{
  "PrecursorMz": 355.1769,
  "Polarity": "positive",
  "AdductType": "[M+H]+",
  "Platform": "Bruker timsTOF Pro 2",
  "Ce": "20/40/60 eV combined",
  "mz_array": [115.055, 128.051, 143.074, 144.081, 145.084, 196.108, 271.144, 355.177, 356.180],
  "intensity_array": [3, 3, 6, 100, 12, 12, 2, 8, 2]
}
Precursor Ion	C19H23N4O3+
Fragments	196.108 C9H14N3O2+; 144.081 C10H10N+; 143.074 C10H9N+
Formula	C19H22N4O3
Smiles	COC1CC(c2nnc(C)o2)N(C(=O)Cn2cc(C)c3ccccc32)C1
